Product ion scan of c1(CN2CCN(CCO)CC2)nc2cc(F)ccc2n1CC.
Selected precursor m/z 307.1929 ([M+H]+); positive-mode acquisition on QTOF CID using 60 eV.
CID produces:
Tall (>30%): m/z 100.0764	98.0847	70.0657
Medium (5-30%): m/z 149.0532	112.0989	110.0414	97.0760	83.0605
Ion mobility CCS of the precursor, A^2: 170.2
